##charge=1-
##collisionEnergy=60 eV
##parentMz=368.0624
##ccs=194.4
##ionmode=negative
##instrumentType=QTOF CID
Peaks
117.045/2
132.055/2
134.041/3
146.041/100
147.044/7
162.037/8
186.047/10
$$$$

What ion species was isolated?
[M-H]-
Candidate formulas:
C17H12FN5O2S (+0.3 ppm), C20H17ClNO2P (+3.1 ppm), C17H21ClNO2PS (-6.1 ppm), C11H12ClF4N7O (-8.5 ppm); 138 CHNOPSFCl formulas within 10 ppm
So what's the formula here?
C17H12FN5O2S
What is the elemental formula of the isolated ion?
C17H11FN5O2S-
Major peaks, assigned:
146.041 C9H5FN-
Which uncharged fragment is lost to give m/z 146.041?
C8H6N4O2S
Candidate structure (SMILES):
n1(-c2ccccc2)cnc(NS(=O)(=O)c2cnc3ccc(F)cc3c2)n1
